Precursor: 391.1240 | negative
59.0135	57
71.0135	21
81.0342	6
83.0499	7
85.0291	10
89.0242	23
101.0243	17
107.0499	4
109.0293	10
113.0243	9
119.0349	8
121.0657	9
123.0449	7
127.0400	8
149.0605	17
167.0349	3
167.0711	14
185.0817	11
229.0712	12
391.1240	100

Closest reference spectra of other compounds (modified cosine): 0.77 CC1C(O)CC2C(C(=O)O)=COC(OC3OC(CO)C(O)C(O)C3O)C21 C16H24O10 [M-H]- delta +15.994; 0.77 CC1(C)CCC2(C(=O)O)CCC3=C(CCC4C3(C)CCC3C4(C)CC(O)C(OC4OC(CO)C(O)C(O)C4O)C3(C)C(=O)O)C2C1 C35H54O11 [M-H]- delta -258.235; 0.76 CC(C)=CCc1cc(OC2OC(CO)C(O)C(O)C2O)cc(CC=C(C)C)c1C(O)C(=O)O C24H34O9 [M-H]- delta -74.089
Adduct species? [M-H]-
Formulas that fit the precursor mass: C16H24O11 (-1.5 ppm), C20H22ClFN2O3 (+2.5 ppm), C19H25N2O3PS (-2.7 ppm), C15H23Cl2FN6O (+4.7 ppm), C20H24O6S (+4.9 ppm); 76 CHNOPSFCl formulas within 5 ppm
Give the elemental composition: C16H24O11
Which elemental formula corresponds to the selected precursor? C16H23O11-
For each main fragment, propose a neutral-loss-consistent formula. 229.0712 C10H13O6-; 185.0817 C9H13O4-; 167.0711 C9H11O3-; 149.0605 C9H9O2-; 101.0243 C4H5O3-; 89.0242 C3H5O3-; 71.0135 C3H3O2-; 59.0135 C2H3O2-
Marker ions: 113.0243 = hexuronic-acid or hexose ring fragment, 59.0135 = acetate or sugar cross-ring ion
Based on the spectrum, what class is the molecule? Prenol lipids
Origin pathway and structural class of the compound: Terpenoids; Monoterpenoids; Iridoids monoterpenoids
Please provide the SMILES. CC1(O)CC(O)C2C(C(=O)O)=COC(OC3OC(CO)C(O)C(O)C3O)C21
Which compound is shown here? Shanzhiside
Source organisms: Gardenia jasminoides, Barleria lupulina, Phlomoides hamosa, Castilleja integra, among others
Instrument: Orbitrap ID-X
Which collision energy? stepped or merged NCE 20/45/60
